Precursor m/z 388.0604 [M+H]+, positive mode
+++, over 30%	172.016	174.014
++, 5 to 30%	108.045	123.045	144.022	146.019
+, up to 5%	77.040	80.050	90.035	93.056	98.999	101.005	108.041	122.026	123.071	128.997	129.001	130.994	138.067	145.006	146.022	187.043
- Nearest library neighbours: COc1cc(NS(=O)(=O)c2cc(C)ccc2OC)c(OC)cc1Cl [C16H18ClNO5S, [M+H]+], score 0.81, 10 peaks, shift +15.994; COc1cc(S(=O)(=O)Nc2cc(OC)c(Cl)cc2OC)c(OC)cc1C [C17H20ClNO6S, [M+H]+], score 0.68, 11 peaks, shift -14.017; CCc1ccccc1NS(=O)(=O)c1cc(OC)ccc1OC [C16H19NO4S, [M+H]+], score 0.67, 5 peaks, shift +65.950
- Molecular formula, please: C16H18ClNO6S
- Which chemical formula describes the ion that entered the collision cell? C16H19ClNO6S+
- Predicted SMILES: COc1ccc(OC)c(S(=O)(=O)Nc2cc(OC)c(Cl)cc2OC)c1
- MS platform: Bruker timsTOF Pro 2
- Collision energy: 60 eV
- Collision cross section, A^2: 180.8
